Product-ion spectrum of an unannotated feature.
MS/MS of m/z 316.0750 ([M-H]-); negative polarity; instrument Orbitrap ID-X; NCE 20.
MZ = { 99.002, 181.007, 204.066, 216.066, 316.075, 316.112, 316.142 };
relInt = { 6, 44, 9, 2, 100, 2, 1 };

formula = C15H15N3O3S
smiles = COc1ccccc1N1CC(C(=O)Nc2nccs2)CC1=O
